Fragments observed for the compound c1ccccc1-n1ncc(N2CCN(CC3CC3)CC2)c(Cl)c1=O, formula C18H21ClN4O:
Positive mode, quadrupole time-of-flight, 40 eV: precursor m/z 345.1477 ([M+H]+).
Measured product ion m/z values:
strong (>30%): 291.102
medium (5-30%): 77.039 198.047 248.059 255.124 260.059 268.132 288.078
Ion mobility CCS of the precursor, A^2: 191.4
